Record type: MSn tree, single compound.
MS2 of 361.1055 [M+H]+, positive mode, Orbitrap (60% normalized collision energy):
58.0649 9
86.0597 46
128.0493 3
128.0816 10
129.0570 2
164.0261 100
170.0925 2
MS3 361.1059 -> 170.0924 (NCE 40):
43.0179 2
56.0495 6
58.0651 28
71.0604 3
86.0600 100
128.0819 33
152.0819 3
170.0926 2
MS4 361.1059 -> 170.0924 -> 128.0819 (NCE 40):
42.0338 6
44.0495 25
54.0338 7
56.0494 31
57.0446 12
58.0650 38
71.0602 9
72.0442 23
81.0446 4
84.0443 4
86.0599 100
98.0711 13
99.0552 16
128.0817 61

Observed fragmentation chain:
C17H18ClN4O3+ -(C10H6ClNO)-> C7H12N3O2+ -(C2H2O)-> C5H10N3O+
Formula: C17H17ClN4O3
Smiles: Cc1nc(C2CN(C(=O)Cc3c[nH]c4ccc(Cl)cc34)CCO2)no1
